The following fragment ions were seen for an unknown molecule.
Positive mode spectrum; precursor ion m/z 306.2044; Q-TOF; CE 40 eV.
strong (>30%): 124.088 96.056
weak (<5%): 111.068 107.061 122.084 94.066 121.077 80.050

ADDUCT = [M+H]+
NEUTRAL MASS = 305.1964
PRECURSOR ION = C14H24N7O+
FRAGMENTS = 124.088 C6H10N3+, 111.068 C4H7N4+, 96.056 C4H6N3+
FORMULA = C14H23N7O
RDBE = 7
GROUPS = methoxy, tertiary amine, pyrrolidine
SMILES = CCn1nc(C)c(CN2CC(OC)C(c3cn(C)nn3)C2)n1
